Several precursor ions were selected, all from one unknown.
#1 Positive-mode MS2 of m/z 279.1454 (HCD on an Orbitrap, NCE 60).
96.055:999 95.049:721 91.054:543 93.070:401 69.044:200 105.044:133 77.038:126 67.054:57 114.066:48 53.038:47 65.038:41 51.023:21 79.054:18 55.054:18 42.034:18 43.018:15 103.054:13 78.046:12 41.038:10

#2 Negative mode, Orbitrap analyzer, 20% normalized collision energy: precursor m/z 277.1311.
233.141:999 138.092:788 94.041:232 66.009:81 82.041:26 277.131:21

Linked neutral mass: 278.1381 from 279.1454 as [M+H]+; 278.1384 from 277.1311 as [M-H]-
{"formula": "C13H18N4O3", "fragments": "from the [M+H]+ precursor, 96.055 C4H6N3+; 95.049 C6H7O+; 93.070 C7H9+; 91.054 C7H7+; 77.038 C6H5+", "smiles": "Cn1ncc(CNC(=O)C2(C(=O)O)CC3(CCC3)C2)n1"}
